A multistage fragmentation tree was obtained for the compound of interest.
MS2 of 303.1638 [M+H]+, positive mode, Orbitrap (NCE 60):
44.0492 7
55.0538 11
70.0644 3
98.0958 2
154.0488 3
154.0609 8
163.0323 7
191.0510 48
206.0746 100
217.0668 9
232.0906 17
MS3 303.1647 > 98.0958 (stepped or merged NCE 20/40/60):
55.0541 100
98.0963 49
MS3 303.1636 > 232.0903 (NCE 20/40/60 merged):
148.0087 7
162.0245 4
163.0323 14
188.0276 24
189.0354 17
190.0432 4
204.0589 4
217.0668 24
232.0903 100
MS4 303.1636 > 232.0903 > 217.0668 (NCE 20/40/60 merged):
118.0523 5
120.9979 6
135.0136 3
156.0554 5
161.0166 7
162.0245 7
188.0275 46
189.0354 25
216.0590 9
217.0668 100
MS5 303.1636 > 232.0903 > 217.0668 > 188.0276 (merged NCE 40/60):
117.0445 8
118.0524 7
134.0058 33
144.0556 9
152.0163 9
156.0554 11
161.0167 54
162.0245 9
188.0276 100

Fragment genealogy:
C16H23N4S+ -(C10H11N3S)-> C6H12N+
C16H23N4S+ -(C4H9N)-> C12H14N3S+ -(CH3)-> C11H11N3S+ -(C2H5)-> C9H6N3S+
Q: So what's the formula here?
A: C16H22N4S
Q: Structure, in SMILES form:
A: CCc1cc2c(N3CCN(C4CCC4)CC3)ncnc2s1
